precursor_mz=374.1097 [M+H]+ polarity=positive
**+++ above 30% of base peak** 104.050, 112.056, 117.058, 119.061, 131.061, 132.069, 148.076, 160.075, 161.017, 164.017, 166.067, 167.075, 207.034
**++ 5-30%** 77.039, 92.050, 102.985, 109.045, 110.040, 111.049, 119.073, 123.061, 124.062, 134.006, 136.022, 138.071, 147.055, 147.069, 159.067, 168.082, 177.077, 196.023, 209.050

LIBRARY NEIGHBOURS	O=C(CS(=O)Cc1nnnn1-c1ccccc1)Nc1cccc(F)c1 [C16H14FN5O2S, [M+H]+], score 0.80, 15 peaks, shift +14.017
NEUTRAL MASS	373.1009
FORMULA	C17H16FN5O2S
PRECURSOR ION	C17H17FN5O2S+
FRAGMENTS	168.082 C9H11FNO+, 166.067 C9H9FNO+, 164.017 C8H6NOS+, 148.076 C9H10NO+, 138.071 C8H9FN+, 112.056 C6H7FN+, 110.040 C6H5FN+, 104.050 C7H6N+
SMILES	CC(C(=O)Nc1ccccc1F)S(=O)Cc1nnnn1-c1ccccc1
INSTRUMENT	Bruker timsTOF Pro 2
COLLISION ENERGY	40 eV
CCS	178.7
